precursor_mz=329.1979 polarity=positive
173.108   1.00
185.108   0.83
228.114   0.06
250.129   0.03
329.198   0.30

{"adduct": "[M+H]+", "neutral_mass": "328.1899", "candidate_formulas": "C18H24N4O2 (+2.1 ppm), C17H29ClN2O2 (-3.5 ppm), C15H30F2O3S (+6.9 ppm); 29 CHNOPSFCl formulas within 10 ppm", "formula": "C18H24N4O2", "fragments": "228.114 C13H14N3O+, 185.108 C12H13N2+, 173.108 C11H13N2+", "groups": "urea; benzene ring; pyrazole", "smiles": "Cc1nn(-c2ccccc2)c(C)c1CNC(=O)NCC1CCOC1", "instrument": "Bruker timsTOF Pro 2", "collision_energy": "20 eV", "ccs": "180.0"}
